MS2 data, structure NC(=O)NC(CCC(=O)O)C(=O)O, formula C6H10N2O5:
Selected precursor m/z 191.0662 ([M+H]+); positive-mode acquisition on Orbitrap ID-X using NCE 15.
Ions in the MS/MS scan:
84.0440 / 0.37; 102.0545 / 0.33; 130.0494 / 1.00; 145.0604 / 0.03; 148.0600 / 0.51; 173.0554 / 0.06; 191.0655 / 0.03
